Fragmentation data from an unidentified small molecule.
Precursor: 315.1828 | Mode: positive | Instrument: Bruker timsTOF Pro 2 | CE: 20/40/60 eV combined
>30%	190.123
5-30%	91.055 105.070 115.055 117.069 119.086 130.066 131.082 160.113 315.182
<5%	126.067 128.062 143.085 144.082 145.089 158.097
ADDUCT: [M+H]+
NEUTRAL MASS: 314.1743
PRECURSOR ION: C17H23N4O2+
FRAGMENTS: 190.123 C12H16NO+, 160.113 C11H14N+, 130.066 C9H8N+, 119.086 C9H11+, 117.069 C9H9+, 115.055 C9H7+, 105.070 C8H9+, 91.055 C7H7+
DIAGNOSTIC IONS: 91.055 = benzyl/tropylium
FORMULA: C17H22N4O2
RDBE: 9
GROUPS: tertiary amine, benzene ring, morpholine
SMILES: Cc1ccccc1C1CN(Cc2nnc3n2CCOC3)CCO1
